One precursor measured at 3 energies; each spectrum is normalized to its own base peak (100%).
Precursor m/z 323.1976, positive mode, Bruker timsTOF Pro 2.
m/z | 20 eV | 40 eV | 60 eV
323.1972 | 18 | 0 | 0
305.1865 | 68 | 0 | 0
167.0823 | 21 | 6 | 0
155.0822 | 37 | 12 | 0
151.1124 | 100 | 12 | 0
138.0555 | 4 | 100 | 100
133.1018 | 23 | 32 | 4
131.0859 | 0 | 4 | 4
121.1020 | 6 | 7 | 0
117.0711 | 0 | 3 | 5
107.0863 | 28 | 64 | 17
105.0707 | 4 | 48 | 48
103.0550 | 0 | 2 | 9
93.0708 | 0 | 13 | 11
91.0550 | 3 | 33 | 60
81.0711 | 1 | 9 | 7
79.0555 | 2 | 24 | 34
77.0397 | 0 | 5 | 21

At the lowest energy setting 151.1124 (C10H15O+) is the base peak; at the highest, 138.0555 (C7H8NO2+) is.
Adduct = [M+H]+
Fragments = 305.1865 C17H25N2O3+, 167.0823 C8H11N2O2+, 155.0822 C7H11N2O2+, 151.1124 C10H15O+, 138.0555 C7H8NO2+, 133.1018 C10H13+, 107.0863 C8H11+, 105.0707 C8H9+
Formula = C17H26N2O4
Smiles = n1oc(C(C)C)cc1C(=O)NCC1CCC2(CCOCC2)C1O
